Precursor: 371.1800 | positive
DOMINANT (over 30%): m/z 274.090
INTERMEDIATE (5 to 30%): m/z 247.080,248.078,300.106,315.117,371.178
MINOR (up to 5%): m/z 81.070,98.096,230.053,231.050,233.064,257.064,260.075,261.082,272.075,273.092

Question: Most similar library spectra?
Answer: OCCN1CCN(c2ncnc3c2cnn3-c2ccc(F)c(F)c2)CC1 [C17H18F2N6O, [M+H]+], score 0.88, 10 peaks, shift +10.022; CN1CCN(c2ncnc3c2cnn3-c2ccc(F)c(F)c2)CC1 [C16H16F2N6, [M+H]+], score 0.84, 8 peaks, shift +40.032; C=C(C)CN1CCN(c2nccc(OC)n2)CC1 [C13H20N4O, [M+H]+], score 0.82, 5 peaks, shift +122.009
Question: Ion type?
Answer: [M+H]+
Question: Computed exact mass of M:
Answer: 370.1718
Question: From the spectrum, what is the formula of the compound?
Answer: C19H20F2N6
Question: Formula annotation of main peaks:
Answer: 315.117 C15H13F2N6+, 300.106 C15H12F2N5+, 274.090 C13H10F2N5+, 233.064 C11H7F2N4+
Question: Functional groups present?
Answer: tertiary amine, benzene ring, piperazine, pyrazole, pyrimidine, aryl fluoride
Question: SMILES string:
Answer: C=C(C)CN1CCN(c2ncnc3c2cnn3-c2ccc(F)c(F)c2)CC1
Question: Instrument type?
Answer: Bruker timsTOF Pro 2
Question: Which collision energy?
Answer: 40 eV
Question: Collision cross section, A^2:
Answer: 193.3
